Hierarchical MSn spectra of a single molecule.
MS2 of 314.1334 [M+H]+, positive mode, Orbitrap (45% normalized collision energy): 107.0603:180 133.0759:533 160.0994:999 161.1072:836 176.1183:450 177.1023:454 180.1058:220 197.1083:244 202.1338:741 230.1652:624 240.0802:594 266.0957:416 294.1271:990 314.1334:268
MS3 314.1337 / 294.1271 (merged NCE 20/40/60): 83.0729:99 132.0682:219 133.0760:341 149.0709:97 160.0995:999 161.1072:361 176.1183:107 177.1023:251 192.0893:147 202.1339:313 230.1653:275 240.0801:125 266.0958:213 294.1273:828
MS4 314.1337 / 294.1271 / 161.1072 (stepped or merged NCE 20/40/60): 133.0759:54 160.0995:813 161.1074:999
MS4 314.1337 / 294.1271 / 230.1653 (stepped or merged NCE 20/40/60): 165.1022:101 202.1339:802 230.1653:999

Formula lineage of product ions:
C14H21FN3O2S+, minus FH gives C14H20N3O2S+, minus C4H7NO2S gives C10H13N2+
1. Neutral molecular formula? C14H20FN3O2S
2. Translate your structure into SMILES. O=S(=O)(c1ccnc(N2CCCC(F)C2)c1)N1CCCC1
3. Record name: 2-(3-fluoropiperidin-1-yl)-4-(pyrrolidine-1-sulfonyl)pyridine
